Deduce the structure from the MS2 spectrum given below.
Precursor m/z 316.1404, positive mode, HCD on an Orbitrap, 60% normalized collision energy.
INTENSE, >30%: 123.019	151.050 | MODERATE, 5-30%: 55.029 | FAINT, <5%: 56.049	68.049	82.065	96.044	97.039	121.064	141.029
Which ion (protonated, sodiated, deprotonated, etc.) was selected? [M+H]+. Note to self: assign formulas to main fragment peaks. 151.050 C7H7N2O2+, 123.019 C5H3N2O2+, 96.044 C5H6NO+, 82.065 C5H8N+, 55.029 C2H3N2+. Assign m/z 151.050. C7H7N2O2+. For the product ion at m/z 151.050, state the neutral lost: C8H11N3O. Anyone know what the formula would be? C15H17N5O3. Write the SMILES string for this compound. O=C(c1cnn2c1OCCC2)N1CCC(Oc2cccnn2)C1.
